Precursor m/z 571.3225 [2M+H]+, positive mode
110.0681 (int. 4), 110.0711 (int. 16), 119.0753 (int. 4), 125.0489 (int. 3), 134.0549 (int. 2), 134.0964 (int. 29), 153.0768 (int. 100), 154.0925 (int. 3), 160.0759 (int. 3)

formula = C15H19N5O
fragments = 153.0768 C6H9N4O+, 134.0964 C9H12N+, 110.0711 C5H8N3+
groups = urea; benzene ring
smiles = CCn1cnnc1CNC(=O)N1CCc2ccccc2C1
instrument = Bruker timsTOF Pro 2
collision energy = 60 eV
ccs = 225.2
